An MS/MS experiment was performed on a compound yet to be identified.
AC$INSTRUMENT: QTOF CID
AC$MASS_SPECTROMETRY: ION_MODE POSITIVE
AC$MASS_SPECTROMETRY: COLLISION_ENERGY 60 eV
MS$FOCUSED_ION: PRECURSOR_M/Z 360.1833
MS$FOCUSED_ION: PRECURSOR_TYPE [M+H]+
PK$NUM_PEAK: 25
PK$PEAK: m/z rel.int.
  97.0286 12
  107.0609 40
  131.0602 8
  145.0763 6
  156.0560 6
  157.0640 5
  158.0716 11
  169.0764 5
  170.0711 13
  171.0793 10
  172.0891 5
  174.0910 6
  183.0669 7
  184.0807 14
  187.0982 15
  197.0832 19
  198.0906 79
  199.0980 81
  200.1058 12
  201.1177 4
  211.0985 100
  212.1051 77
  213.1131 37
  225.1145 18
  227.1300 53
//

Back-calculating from [M+H]+, 360.1833 - 1.0073 yields a neutral mass of 359.1760 Da.
Within 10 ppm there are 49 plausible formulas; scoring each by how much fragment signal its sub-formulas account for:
C18H22FN5O2 +0.8 ppm, 100%
C21H21N5O +3.9 ppm, 97%
C18H25N5OS -5.5 ppm, 100%
Explained-intensity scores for C18H22FN5O2 and C18H25N5OS are indistinguishable; the molecular formula is C18H22FN5O2 (+0.8 ppm, RDBE 10).
MS2 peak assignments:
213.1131 C12H13N4+, loss of C6H10FNO2
199.0980 C11H11N4+, loss of C7H12FNO2
187.0982 C10H11N4+, loss of C8H12FNO2
170.0711 C10H8N3+, loss of C8H15FN2O2
107.0609 C6H7N2+, loss of C12H16FN3O2
Match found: C18H22FN5O2 / Cn1cc(-c2ccnc(C3CCN(C(=O)C4(F)CCOC4)CC3)n2)cn1
